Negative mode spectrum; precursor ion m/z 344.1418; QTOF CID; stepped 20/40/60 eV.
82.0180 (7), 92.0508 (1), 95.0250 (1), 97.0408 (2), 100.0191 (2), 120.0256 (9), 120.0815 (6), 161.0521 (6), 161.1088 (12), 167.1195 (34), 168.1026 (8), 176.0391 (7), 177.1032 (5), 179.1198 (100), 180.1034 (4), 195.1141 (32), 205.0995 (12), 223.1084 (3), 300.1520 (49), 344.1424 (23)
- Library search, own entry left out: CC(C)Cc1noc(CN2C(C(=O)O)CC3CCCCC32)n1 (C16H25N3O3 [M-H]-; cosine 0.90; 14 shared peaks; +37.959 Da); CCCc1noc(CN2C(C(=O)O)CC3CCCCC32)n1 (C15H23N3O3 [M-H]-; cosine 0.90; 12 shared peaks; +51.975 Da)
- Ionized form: [M-H]-
- Assigned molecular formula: C18H20FN3O3
- Which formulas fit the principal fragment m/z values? 300.1520 C17H19FN3O-; 176.0391 C9H5FN2O-; 168.1026 C9H14NO2-; 161.0521 C9H6FN2-; 120.0815 C8H10N-
- Functional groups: carboxylic acid; tertiary amine; benzene ring; pyrrolidine; aryl fluoride
- Canonical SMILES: O=C(O)C1CC2CCCCC2N1Cc1nc(-c2ccc(F)cc2)no1
